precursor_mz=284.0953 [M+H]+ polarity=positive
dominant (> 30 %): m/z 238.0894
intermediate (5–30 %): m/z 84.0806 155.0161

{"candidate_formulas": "C11H11F2N5O2 (-0.2 ppm), C13H17NO4S (+0.7 ppm), C16H14ClN3 (+1.4 ppm), C6H12ClF2N9 (+2.8 ppm), C8H18ClN5O2S (+3.7 ppm); 14 CHNOPSFCl formulas within 5 ppm", "formula": "C13H17NO4S", "fragments": "238.0894 C12H16NO2S+; 155.0161 C7H7O2S+; 84.0806 C5H10N+", "smiles": "Cc1ccc(S(=O)(=O)N2CCCCC2C(=O)O)cc1", "name": "1-(Toluene-4-sulfonyl)-piperidine-2-carboxylic acid", "instrument": "Orbitrap ID-X", "collision_energy": "NCE 20"}
